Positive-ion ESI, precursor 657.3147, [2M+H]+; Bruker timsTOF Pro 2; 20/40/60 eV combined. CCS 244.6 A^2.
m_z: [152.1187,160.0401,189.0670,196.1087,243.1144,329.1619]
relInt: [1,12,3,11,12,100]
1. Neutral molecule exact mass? 328.1535
2. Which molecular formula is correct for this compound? C17H20N4O3
3. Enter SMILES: Cc1ccc2oc(C(=O)N3CCCC(N4CCNC4=O)C3)cc2n1
